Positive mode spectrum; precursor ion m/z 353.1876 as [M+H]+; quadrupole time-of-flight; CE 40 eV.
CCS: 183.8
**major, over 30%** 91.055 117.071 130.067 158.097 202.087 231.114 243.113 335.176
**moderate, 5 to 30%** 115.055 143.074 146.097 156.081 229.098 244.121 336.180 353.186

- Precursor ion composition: C21H25N2O3+
- Suggest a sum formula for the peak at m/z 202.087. C12H12NO2+
- Determine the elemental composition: C21H24N2O3
- SMILES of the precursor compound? O=C1OCCN1c1cccc2c1CCN(CC(O)Cc1ccccc1)C2
- What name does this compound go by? 3-[2-(2-hydroxy-3-phenylpropyl)-1,2,3,4-tetrahydroisoquinolin-5-yl]-1,3-oxazolidin-2-one
